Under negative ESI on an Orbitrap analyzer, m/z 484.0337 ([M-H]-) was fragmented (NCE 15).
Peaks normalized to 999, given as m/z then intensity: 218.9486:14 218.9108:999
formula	C22H20BrN3O3S
smiles	CC(=NNS(=O)(=O)c1ccc(Br)cc1)c1ccc(NC(=O)c2ccccc2C)cc1
